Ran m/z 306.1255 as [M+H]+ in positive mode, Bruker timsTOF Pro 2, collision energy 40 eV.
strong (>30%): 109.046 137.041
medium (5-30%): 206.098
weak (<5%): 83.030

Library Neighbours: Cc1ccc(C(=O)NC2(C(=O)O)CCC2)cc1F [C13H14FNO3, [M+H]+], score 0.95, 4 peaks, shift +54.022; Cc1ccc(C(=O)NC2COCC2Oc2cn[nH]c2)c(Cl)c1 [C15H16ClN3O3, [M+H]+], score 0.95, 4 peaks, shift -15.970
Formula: C15H16FN3O3
Diagnostic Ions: 109.046 = fluorobenzyl
Name: 4-fluoro-3-methyl-N-[(3S,4S)-4-(1H-pyrazol-4-yloxy)oxolan-3-yl]benzamide
Smiles: Cc1cc(C(=O)NC2COCC2Oc2cn[nH]c2)ccc1F
